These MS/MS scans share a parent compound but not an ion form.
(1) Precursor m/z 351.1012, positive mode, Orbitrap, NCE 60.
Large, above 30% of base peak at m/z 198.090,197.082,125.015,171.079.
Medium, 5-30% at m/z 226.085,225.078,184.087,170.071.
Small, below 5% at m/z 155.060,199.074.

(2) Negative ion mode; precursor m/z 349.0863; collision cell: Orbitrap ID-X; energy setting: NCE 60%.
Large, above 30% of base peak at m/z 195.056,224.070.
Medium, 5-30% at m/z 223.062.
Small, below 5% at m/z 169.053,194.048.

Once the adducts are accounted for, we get 350.0939 from 351.1012 as [M+H]+, 350.0936 from 349.0863 as [M-H]-.
What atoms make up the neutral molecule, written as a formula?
C19H15ClN4O
Which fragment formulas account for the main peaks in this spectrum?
from the [M+H]+ precursor, 226.085 C12H10N4O+, 225.078 C12H9N4O+, 198.090 C11H10N4+, 197.082 C11H9N4+, 125.015 C7H6Cl+
Tentative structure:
Nc1n[nH]c2cc(-c3ccc(=O)n(Cc4cccc(Cl)c4)c3)ccc12
